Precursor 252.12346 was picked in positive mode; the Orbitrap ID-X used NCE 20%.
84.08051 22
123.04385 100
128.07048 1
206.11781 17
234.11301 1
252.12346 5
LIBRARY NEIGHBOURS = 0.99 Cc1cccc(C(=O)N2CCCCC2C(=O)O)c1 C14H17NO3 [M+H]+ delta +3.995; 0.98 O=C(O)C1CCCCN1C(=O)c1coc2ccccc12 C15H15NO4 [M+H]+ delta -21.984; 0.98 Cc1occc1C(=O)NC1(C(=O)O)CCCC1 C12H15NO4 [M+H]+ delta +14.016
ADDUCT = [M+H]+
NEUTRAL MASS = 251.1158
CANDIDATE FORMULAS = C13H17NO4 (+1.7 ppm), C11H19F2NOS (+2.6 ppm), C10H18FNO5 (-2.9 ppm); 4 CHNOPSFCl formulas within 5 ppm
FORMULA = C13H17NO4
GROUPS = carboxylic acid, amide, piperidine, furan
SMILES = Cc1cc(C)c(C(=O)N2CCCCC2C(=O)O)o1
